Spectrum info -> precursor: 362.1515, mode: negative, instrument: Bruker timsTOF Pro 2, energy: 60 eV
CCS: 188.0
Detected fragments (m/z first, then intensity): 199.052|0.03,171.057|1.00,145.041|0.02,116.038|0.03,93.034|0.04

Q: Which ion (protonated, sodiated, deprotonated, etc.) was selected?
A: [M-H]-
Q: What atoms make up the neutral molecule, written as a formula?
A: C21H21N3O3
Q: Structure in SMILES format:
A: O=C(CCc1nc2ccccc2c(=O)[nH]1)N1CC(COc2ccccc2)C1
